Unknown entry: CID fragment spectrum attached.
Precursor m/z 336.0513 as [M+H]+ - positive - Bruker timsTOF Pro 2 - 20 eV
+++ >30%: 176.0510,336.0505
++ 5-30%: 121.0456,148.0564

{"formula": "C16H11F2NO3S", "smiles": "O=S(=O)(Cc1coc(-c2ccc(F)cc2)n1)c1ccc(F)cc1", "name": "4-[(4-fluorobenzenesulfonyl)methyl]-2-(4-fluorophenyl)-1,3-oxazole"}
